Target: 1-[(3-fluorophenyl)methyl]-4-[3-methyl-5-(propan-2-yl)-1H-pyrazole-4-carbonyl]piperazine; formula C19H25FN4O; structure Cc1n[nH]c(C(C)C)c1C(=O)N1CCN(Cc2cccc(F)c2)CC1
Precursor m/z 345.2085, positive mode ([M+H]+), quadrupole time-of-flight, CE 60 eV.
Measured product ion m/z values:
83.061 20 C4H7N2+
92.050 7
95.061 21
106.066 3
107.061 6
108.069 11
109.045 51 C7H6F+
110.054 4 C7H7F+
111.056 4 C5H7N2O+
118.053 4
123.056 50 C6H7N2O+
123.092 22
133.077 20
135.056 27 C7H7N2O+
136.064 41 C7H8N2O+
151.088 100 C8H11N2O+
